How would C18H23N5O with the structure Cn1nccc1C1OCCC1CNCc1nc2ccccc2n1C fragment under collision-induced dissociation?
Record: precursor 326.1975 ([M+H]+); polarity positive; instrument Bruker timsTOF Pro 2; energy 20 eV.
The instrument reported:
≤ 5 %:
153.102 [C8H13N2O+], 165.102 [C9H13N2O+], 297.172 [C17H21N4O+]
5–30 %:
133.076 [C8H9N2+]
> 30 %:
145.076 [C9H9N2+], 174.103 [C10H12N3+], 326.198 [C18H24N5O+]
